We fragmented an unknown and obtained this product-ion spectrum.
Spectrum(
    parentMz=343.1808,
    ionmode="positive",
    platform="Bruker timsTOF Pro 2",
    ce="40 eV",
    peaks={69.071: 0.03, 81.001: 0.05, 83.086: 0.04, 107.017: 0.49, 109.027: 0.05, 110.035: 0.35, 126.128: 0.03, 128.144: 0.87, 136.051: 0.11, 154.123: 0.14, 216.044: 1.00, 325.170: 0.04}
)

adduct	[M+H]+
neutral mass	342.1726
precursor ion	C15H27N4O3S+
fragments	325.170 C15H25N4O2S+; 154.123 C9H16NO+; 136.051 C6H6N3O+; 128.144 C8H18N+; 110.035 C4H4N3O+; 107.017 C3H7O2S+; 83.086 C6H11+; 81.001 CH5O2S+
formula	C15H26N4O3S
smiles	CC1CCN(C(=O)Nc2ccn(CCS(C)(=O)=O)n2)CC(C)C1
